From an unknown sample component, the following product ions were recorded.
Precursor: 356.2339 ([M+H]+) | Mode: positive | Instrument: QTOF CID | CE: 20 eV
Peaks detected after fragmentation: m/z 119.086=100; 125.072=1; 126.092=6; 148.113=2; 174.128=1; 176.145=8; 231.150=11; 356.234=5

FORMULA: C21H29N3O2
SMILES: CCc1noc(CC)c1CNC(=O)N(Cc1ccc(C)c(C)c1)C1CC1
